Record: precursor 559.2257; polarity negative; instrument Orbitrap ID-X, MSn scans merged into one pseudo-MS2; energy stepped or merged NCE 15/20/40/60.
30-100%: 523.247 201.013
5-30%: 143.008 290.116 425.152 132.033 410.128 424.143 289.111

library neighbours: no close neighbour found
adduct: [M+Cl]-
formula: C27H36N6O3S
neutral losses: ClH (hydrogen chloride) to 523.247
smiles: Cc1cnc(Nc2ccc(OCCN3CCCC3)cc2)nc1Nc1cccc(S(=O)(=O)NC(C)(C)C)c1
name: Fedratinib
